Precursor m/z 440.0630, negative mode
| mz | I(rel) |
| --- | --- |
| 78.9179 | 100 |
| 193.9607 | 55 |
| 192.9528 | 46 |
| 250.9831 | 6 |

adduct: [M-H]-
formula: C21H20BrN3O3
fragments: 250.9831 C10H8BrN2O-; 193.9607 C8H5BrN-; 78.9179 Br-
diagnostic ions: 78.9179 = bromide
smiles: CC(c1cccc(N2CCOC2=O)c1)N(C)C(=O)c1cc2cc(Br)ccc2[nH]1
name: 5-bromo-N-methyl-N-{1-[3-(2-oxo-1,3-oxazolidin-3-yl)phenyl]ethyl}-1H-indole-2-carboxamide
instrument: Bruker timsTOF Pro 2
collision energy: 60 eV
ccs: 193.0
